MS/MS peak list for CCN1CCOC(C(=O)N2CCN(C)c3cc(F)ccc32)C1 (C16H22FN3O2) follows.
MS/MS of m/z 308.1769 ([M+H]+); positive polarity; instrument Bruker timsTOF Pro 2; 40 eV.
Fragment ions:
m/z 84.0813 intensiteit 41 C5H10N+ | m/z 85.0529 intensiteit 2 C4H7NO+ | m/z 86.0608 intensiteit 2 C4H8NO+ | m/z 86.0967 intensiteit 12 C5H12N+ | m/z 114.0918 intensiteit 100 C6H12NO+ | m/z 145.0653 intensiteit 3 | m/z 151.0669 intensiteit 2 C8H8FN2+ | m/z 163.1238 intensiteit 4 | m/z 165.0832 intensiteit 4 C9H10FN2+ | m/z 166.0904 intensiteit 12 C9H11FN2+ | m/z 204.0590 intensiteit 4
Ion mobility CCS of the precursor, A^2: 175.0
